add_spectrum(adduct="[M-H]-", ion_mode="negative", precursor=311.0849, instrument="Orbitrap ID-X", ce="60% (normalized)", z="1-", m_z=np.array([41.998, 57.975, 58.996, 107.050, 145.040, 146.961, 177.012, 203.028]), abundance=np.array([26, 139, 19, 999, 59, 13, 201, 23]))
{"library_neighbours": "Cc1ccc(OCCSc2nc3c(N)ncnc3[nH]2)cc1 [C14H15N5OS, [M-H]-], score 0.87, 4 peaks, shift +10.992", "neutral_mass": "312.0932", "formula": "C17H16N2O2S", "fragments": "177.012 C8H5N2OS-, 145.040 C8H5N2O-, 107.050 C7H7O-", "smiles": "Cc1cccc(OCCSc2nc(=O)c3ccccc3[nH]2)c1"}
